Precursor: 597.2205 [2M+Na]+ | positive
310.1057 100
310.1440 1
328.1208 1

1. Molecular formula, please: C16H17NO4
2. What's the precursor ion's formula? C32H34N2NaO8+
3. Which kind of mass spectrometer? Bruker timsTOF Pro 2
4. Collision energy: 40 eV
5. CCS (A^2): 233.9
